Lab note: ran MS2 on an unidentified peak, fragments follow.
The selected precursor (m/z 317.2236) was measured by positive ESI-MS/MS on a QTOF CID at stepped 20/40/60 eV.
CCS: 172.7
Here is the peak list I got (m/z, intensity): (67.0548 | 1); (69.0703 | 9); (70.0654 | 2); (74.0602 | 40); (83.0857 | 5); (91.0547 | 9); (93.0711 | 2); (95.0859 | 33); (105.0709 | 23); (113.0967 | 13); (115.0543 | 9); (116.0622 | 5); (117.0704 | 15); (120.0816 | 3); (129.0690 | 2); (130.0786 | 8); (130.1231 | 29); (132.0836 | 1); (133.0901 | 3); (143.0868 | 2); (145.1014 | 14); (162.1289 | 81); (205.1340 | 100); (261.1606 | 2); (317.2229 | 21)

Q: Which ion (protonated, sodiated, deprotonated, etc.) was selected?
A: [M+H]+
Q: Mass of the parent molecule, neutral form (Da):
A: 316.2151
Q: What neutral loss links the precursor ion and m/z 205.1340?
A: C7H12O
Q: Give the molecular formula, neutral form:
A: C19H28N2O2
Q: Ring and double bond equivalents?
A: 7
Q: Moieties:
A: urea, benzene ring
Q: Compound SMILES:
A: Cc1ccccc1C1(CNC(=O)NC2CCOC(C)(C)C2)CC1
Q: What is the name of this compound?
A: 1-(2,2-dimethyloxan-4-yl)-3-{[1-(2-methylphenyl)cyclopropyl]methyl}urea
